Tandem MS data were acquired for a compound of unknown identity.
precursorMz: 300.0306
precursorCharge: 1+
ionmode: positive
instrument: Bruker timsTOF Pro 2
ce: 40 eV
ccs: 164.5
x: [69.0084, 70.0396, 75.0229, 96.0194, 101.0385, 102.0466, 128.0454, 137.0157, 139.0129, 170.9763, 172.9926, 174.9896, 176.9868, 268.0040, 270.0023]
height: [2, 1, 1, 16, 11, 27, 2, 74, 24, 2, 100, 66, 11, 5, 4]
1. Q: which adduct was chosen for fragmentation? [M+H]+
2. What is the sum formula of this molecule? C12H11Cl2N3O2
3. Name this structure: methyl 1-[2-(3,5-dichlorophenyl)ethyl]-1H-1,2,4-triazole-3-carboxylate
4. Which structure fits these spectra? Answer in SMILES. COC(=O)c1ncn(CCc2cc(Cl)cc(Cl)c2)n1
